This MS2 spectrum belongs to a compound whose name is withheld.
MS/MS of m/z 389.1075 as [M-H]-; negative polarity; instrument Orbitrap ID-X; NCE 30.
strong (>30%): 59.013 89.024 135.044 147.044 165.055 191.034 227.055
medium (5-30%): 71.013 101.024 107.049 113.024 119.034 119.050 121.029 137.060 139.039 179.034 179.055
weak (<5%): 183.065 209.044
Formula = C16H22O11
Np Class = Terpenoids; Monoterpenoids; Iridoids monoterpenoids
Smiles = OCC1OC(OC2OC=C(C(=O)O)C3C=CC(O)(CO)C23)C(O)C(O)C1O
Name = Monotropein
Reported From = Pyrola elliptica, Galium mollugo and others
